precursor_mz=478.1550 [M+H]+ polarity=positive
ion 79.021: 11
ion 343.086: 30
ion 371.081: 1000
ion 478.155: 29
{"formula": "C24H23N5O4S", "fragments": "371.081 C17H15N4O4S+", "smiles": "COc1ccccc1-c1nc(SCC(=O)Nc2ccccc2C)c2c(=O)n(C)c(=O)n(C)c2n1", "instrument": "Orbitrap ID-X", "collision_energy": "NCE 20%"}
